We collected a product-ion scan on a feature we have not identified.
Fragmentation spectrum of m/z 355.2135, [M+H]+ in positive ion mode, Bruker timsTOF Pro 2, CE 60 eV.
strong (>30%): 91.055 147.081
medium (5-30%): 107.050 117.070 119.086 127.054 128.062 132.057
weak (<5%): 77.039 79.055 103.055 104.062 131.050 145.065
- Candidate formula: C20H26N4O2
- Assigned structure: COC1CC(c2nc(C3CC3)n[nH]2)N(CCc2ccc3c(c2)CCO3)C1
